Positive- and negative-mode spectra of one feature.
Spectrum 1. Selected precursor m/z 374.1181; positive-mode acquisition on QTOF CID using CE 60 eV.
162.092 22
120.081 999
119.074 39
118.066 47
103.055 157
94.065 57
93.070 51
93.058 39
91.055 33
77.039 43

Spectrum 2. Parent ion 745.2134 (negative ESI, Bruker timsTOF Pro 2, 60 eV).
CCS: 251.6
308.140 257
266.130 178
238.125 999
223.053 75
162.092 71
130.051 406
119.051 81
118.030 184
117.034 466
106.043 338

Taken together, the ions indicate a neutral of 373.1108 from 374.1181 as [M+H]+, 373.1103 from 745.2134 as [2M-H]-.
- Neutral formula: C18H19N3O4S
- Which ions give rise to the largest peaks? from the [2M-H]- precursor, 223.053 C10H11N2O2S-; 162.092 C10H12NO-; 119.051 C8H7O-; 118.030 C7H4NO-; 117.034 C8H5O-
- Suggested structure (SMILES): N(C(C)=O)c1cccc(C(C)NS(=O)(=O)Cc2noc3ccccc23)c1
